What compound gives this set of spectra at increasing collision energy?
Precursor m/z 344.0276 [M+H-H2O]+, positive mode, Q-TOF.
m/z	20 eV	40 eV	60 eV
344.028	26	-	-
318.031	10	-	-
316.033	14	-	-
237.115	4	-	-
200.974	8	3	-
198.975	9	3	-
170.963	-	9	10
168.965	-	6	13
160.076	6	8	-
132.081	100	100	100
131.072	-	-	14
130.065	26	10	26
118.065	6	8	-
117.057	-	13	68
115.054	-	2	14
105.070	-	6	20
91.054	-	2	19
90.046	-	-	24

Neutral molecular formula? C17H16BrNO3. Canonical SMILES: O=C(COc1ccc(Br)cc1CO)N1CCc2ccccc21. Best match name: 2-[4-bromo-2-(hydroxymethyl)phenoxy]-1-(2,3-dihydro-1H-indol-1-yl)ethan-1-one.
